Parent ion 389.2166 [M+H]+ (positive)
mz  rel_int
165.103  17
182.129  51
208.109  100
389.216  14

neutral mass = 388.2086
formula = C18H27F3N4O2
fragments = 208.109 C10H14N3O2+; 182.129 C9H16N3O+; 165.103 C9H13N2O+
groups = urea; trifluoromethyl
smiles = C(=O)(NCc1c(CC)c(CC)n[nH]c1=O)NC(C1CCCCC1)C(F)(F)F
instrument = Bruker timsTOF Pro 2
collision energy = 20 eV
ccs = 195.2
